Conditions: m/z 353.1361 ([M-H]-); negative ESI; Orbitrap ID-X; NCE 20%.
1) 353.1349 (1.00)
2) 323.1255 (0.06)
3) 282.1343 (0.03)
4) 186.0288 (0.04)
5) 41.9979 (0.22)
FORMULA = C17H18N6O3
PRECURSOR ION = C17H17N6O3-
FRAGMENTS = 323.1255 C16H15N6O2-
NAME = N-(1,3-benzodioxol-5-yl)-6-(3-methylpiperidin-1-yl)[1,2,5]oxadiazolo[3,4-b]pyrazin-5-amine
SMILES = CC1CCCN(c2nc3nonc3nc2Nc2ccc3c(c2)OCO3)C1
